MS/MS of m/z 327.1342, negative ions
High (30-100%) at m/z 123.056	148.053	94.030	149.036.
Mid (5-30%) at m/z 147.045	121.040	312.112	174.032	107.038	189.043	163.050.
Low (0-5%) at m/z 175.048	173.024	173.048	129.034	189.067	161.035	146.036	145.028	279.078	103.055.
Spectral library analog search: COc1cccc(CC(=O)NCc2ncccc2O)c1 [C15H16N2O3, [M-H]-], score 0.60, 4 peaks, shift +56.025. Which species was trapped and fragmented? [M-H]-. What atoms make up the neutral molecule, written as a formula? C18H20N2O4. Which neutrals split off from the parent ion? CH3 (a methyl radical) to 312.112. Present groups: amide, methoxy, benzene ring, pyridine. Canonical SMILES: COc1ccc(OC)c(C2CC2C(=O)NCc2cc(=O)cc[nH]2)c1. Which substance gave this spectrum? 2-(2,5-dimethoxyphenyl)-N-[(4-oxo-1,4-dihydropyridin-2-yl)methyl]cyclopropane-1-carboxamide. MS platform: Bruker timsTOF Pro 2. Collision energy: 40 eV. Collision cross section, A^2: 186.5.
